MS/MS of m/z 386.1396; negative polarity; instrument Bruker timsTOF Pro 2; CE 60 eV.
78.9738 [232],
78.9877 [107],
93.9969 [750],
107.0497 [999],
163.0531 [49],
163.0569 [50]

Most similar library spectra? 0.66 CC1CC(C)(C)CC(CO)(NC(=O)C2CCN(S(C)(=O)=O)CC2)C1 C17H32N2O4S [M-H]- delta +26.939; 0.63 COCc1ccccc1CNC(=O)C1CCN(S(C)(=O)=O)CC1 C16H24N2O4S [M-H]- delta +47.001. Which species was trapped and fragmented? [M+HCOO]-. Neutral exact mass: 341.1409. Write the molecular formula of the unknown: C15H23N3O4S. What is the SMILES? Cc1ccc(OCCNC(=O)N2CCN(S(C)(=O)=O)CC2)cc1.
